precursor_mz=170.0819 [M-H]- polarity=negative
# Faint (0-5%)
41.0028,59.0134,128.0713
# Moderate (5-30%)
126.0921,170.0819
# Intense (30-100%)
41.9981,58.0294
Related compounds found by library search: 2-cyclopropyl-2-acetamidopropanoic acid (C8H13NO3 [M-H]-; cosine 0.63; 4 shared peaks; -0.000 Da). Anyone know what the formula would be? C8H13NO3. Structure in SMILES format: O=C(O)CC1CCCCC(=O)N1. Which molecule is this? 2-(7-oxoazepan-2-yl)acetic acid. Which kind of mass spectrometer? Orbitrap ID-X. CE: NCE 30.
